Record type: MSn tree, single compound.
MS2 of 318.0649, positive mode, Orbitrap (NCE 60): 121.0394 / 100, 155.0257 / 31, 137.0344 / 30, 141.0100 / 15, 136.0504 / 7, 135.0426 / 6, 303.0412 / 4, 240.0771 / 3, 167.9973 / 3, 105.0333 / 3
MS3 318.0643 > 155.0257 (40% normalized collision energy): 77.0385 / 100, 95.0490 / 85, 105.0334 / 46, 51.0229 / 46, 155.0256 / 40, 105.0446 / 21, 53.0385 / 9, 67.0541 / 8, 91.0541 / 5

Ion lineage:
C15H13ClN3O3+ -(C7H5N3O2)-> C8H8ClO+
{"adduct": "[M+H]+", "formula": "C15H12ClN3O3", "smiles": "COc1ccc(Cc2nc(-c3ccc(=O)[nH]c3)no2)cc1Cl", "name": "5-{5-[(3-CHLORO-4-METHOXYPHENYL)METHYL]-1,2,4-OXADIAZOL-3-YL}-1,2-DIHYDROPYRIDIN-2-ONE"}
